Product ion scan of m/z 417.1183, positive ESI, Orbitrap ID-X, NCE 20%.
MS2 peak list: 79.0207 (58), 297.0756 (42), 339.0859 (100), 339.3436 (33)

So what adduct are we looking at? [M+H-H2O]+
Which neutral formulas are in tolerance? C17H19ClN8O4 (-0.4 ppm), C21H22O10 (+0.7 ppm), C28H16F2N2O (-3.4 ppm); 136 CHNOPSFCl formulas within 5 ppm
Formula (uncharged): C21H22O10
Identify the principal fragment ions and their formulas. 339.0859 C19H15O6+; 297.0756 C17H13O5+
Chemical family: Flavonoids / Flavonoid glycosides
NP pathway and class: Shikimates and Phenylpropanoids; Flavonoids
What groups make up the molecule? ketone, phenol, alcohol, glycoside, benzene ring
Compound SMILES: CC1OC(OC2C(=O)c3c(O)cc(O)cc3OC2c2ccc(O)cc2)C(O)C(O)C1O
Which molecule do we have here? Isoengeletin
What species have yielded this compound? Vitis vinifera, Smilax glabra, Smilax china, Engelhardia roxburghiana and others
